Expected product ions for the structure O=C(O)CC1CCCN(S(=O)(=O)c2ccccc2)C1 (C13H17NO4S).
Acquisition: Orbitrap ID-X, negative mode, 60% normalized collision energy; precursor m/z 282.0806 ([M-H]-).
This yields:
Ion m/z | rel_int | Ion
--- | --- | ---
162.060 | 3 | C6H12NO2S-
156.013 | 19 | C6H6NO2S-
141.002 | 100 | C6H5O2S-
93.035 | 12 | C6H5O-
92.051 | 25 | 
91.981 | 2 | CH2NO2S-
79.981 | 2 | H2NO2S-
64.970 | 48 | HO2S-
63.962 | 75 | O2S-
